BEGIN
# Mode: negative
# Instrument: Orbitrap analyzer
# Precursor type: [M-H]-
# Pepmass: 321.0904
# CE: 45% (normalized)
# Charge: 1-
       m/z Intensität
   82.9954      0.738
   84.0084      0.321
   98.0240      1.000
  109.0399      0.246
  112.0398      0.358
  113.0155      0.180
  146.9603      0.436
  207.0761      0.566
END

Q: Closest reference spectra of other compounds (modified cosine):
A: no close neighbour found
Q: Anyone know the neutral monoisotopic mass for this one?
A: 322.0987
Q: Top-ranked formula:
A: C15H18N2O4S
Q: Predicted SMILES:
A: C(=O)(CN1C(=O)CCC1=O)NC1(c2cccs2)CCOCC1
